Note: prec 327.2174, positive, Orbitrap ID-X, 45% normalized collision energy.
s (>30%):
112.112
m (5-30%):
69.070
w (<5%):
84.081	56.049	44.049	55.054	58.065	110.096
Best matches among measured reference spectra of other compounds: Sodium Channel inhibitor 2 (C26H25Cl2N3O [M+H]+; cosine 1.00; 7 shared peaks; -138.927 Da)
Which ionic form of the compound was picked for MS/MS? [M+H]+
Which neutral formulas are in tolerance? C9H24F2N10O (-0.4 ppm), C19H26N4O (-1.6 ppm), C18H30O5 (+2.5 ppm), C16H32F2O2S (+3.1 ppm); 10 CHNOPSFCl formulas within 5 ppm
Molecular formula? C19H26N4O
Which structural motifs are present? amide, tertiary amine, benzene ring, piperidine, pyrazole
Tentative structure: Cc1cccc(C)c1NC(=O)c1cnn(CCN2CCCCC2)c1
